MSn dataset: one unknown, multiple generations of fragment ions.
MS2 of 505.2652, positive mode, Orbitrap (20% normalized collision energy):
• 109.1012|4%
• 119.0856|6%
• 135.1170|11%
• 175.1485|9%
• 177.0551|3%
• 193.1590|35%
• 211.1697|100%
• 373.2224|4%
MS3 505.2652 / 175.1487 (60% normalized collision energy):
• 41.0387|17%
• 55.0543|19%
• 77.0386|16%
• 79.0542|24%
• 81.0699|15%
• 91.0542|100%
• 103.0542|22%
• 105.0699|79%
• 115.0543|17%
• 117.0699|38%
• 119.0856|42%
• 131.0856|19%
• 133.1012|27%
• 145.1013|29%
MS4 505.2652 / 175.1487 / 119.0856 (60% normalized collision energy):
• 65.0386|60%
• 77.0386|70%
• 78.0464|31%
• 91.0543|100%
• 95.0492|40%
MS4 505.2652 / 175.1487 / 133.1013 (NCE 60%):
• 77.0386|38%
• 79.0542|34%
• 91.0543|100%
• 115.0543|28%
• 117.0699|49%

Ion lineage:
C24H41O11+, minus C11H22O11 gives C13H19+, minus C4H8 gives C9H11+
C24H41O11+, minus C11H22O11 gives C13H19+, minus C3H6 gives C10H13+
{"adduct": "[M+H]+", "formula": "C24H40O11", "class": "Lipids and lipid-like molecules > Fatty Acyls > Fatty acyl glycosides", "smiles": "CC1=CC(=O)CC(C)(C)C1CCC(C)OC1OC(COC2OCC(O)C(O)C2O)C(O)C(O)C1O", "name": "2-Cyclohexen-1-one, 3,5,5-trimethyl-4-(3-((6-O-beta-D-xylopyranosyl-beta-D-glucopyranosyl)oxy)butyl)-", "main_genus": "Salacia"}
